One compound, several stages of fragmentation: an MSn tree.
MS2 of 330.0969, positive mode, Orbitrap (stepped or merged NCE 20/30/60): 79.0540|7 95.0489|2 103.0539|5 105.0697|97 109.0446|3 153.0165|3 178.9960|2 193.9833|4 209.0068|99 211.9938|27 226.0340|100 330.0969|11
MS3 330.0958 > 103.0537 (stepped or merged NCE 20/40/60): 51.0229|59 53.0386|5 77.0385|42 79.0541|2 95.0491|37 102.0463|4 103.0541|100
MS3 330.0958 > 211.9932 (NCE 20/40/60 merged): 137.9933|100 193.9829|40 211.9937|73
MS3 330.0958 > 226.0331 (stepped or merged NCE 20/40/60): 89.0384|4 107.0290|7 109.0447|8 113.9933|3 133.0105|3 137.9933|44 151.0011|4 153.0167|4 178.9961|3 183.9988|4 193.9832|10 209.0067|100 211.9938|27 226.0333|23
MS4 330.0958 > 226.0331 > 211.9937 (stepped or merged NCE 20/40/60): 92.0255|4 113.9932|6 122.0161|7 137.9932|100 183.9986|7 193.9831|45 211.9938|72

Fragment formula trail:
C18H17FNO2S+ -(C10H10FNO2S)-> C8H7+
C18H17FNO2S+ -(C8H8)-> C10H9FNO2S+
ADDUCT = [M+H]+
FORMULA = C18H16FNO2S
SMILES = COc1c(C(=O)NC(C)c2ccccc2)sc2cccc(F)c12
